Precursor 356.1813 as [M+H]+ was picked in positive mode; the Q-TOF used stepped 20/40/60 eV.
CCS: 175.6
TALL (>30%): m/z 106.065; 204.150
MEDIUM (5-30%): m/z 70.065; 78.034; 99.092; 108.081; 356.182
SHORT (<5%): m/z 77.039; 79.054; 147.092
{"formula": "C15H20F3N7", "name": "1-[1-(pyridin-3-yl)ethyl]-4-{[1-(2,2,2-trifluoroethyl)-1H-1,2,3,4-tetrazol-5-yl]methyl}piperazine", "smiles": "CC(c1cccnc1)N1CCN(Cc2nnnn2CC(F)(F)F)CC1"}
